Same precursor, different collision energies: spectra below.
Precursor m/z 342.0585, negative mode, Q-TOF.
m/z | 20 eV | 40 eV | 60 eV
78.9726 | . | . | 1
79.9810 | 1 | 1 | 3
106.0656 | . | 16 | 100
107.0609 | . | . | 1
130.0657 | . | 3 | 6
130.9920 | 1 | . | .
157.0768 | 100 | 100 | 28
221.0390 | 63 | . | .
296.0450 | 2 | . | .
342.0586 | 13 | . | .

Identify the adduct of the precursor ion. [M-H]-. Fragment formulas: 221.0390 C10H9N2O2S-, 157.0768 C10H9N2-. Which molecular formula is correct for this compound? C13H17N3O4S2. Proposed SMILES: Cc1cccc(-n2ccnc2S(=O)(=O)CCCS(N)(=O)=O)c1.
